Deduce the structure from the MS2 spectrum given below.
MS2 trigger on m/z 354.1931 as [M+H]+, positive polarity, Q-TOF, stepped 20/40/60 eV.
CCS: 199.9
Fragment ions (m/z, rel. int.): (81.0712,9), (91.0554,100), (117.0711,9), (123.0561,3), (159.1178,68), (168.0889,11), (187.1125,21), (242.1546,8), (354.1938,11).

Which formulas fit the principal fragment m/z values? 187.1125 C13H15O+; 159.1178 C12H15+; 91.0554 C7H7+
Interpret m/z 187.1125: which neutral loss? C6H9N5O
Chemical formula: C19H23N5O2
How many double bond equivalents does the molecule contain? 11
Functional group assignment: amide, benzene ring
Structure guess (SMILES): NC(=O)c1cn(C2CN(C(=O)C3CCC(c4ccccc4)CC3)C2)nn1
